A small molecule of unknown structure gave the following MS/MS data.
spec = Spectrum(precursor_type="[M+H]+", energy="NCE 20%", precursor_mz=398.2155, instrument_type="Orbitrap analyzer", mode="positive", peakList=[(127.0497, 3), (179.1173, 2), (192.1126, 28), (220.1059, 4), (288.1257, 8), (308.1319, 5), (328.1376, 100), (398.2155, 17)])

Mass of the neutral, [M+H]+ basis: 398.2155 - 1.0073 = 397.2082 Da
Of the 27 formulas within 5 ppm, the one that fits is C19H26F3N5O (-1.8 ppm, RDBE 8).
Major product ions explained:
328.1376 C14H17F3N5O+, loss of C5H10
308.1319 C14H16F2N5O+, loss of C5H11F
288.1257 C14H15FN5O+, loss of C5H12F2
220.1059 C9H13F3N3+, loss of C10H14N2O
192.1126 C10H14N3O+, loss of C9H13F3N2
Assign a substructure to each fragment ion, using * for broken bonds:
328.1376 *n1nc(C)cc1C(=O)N1CCCC(n2ccc(C(F)(F)F)n2)C1
220.1059 *N1CCCC(n2ccc(C(F)(F)F)n2)C1
We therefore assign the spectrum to CCC(CC)n1nc(C)cc1C(=O)N1CCCC(n2ccc(C(F)(F)F)n2)C1, a compound of formula C19H26F3N5O.
